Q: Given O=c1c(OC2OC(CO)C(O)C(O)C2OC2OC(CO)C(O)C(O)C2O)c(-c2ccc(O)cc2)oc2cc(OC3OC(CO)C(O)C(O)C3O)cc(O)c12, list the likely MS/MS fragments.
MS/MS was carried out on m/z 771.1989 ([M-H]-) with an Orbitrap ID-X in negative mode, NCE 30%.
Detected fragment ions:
strong (>30%): 284.032 [C15H8O6-] 285.040 [C15H9O6-] 609.146 [C27H29O16-]
medium (5-30%): 178.998 283.023 [C15H7O6-] 429.080 [C21H17O10-] 446.085 [C21H18O11-]
